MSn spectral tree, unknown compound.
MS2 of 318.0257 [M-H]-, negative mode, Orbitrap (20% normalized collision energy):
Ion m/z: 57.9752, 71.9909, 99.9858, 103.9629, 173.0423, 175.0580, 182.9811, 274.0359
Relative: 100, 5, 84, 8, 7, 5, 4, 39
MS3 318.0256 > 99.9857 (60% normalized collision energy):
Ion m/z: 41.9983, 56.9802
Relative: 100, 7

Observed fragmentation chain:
C15H12NO3S2- -(C12H10O2S)-> C3H2NOS-
1. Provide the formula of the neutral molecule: C15H13NO3S2
2. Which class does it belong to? Organic acids and derivatives > Carboxylic acids and derivatives > Amino acids, peptides, and analogues
3. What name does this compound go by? Epalrestate
4. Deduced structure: c1ccc(C=C(C)C=C2SC(=S)N(CC(=O)O)C2=O)cc1
